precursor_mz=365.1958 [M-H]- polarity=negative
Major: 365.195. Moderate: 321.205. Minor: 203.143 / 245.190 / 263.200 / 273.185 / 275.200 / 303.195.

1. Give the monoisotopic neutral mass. 366.2042
2. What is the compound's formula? C20H30O6
3. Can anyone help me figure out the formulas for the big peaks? 321.205 C19H29O4-, 273.185 C18H25O2-, 245.190 C17H25O-
4. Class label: Furanones
5. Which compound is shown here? challenge-230
6. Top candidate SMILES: CC1CCC2(C)C(CC(O)C(O)C23CO3)C1(C)CCC1=CC(O)OC1=O
7. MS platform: Orbitrap ID-X
8. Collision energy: NCE 20
